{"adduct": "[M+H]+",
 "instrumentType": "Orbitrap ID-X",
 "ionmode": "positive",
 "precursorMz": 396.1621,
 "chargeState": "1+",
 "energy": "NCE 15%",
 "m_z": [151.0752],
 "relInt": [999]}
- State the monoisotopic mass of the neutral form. 395.1533
- Elemental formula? C23H22FNO4
- Likely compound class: Benzene and substituted derivatives / Diphenylethers
- Contained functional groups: amide; methoxy; benzene ring; aryl fluoride
- Deduced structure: COc1ccc(OC)c(CN(C(C)=O)c2cc(F)ccc2Oc2ccccc2)c1
